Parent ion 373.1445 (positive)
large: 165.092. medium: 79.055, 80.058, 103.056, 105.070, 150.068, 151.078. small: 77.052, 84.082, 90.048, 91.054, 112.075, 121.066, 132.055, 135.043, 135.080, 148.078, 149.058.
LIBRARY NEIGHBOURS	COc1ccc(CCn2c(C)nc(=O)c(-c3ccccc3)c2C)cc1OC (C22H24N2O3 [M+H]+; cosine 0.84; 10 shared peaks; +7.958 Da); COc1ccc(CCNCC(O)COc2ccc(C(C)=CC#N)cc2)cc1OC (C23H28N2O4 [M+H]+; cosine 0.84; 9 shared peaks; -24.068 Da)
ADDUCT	[M+H]+
FORMULA	C16H24N2O6S
PRECURSOR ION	C16H25N2O6S+
SMILES	C(CNS(=O)(=O)N1CCC(C(=O)O)CC1)c1ccc(OC)cc1OC
INSTRUMENT	Bruker timsTOF Pro 2
COLLISION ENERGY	stepped 20/40/60 eV
CCS	260.5
